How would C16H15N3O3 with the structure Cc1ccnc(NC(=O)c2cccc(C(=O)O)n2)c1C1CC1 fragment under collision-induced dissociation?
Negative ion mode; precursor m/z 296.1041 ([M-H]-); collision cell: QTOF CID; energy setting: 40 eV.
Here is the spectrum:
- ABUNDANT, over 30%: 78.0342 105.0207 131.0613 145.0770 147.0928 173.0712
- LESS ABUNDANT, 5 to 30%: 76.0189 143.0611 145.0401 225.1043 234.1063 252.1134
CCS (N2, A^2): 194.8
